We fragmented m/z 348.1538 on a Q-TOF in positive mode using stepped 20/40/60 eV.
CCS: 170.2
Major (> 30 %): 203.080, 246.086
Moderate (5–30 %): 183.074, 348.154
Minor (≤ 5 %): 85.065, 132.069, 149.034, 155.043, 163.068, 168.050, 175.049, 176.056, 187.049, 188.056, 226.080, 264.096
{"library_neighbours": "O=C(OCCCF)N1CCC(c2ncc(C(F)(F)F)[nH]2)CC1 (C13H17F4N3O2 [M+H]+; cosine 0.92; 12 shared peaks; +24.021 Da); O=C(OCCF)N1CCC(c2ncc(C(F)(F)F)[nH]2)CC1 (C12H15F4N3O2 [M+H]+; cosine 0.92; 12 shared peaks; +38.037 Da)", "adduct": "[M+H]+", "formula": "C15H20F3N3O3", "rdbe": "6", "smiles": "O=C(OCC1CCCO1)N1CCC(c2ncc(C(F)(F)F)[nH]2)CC1"}
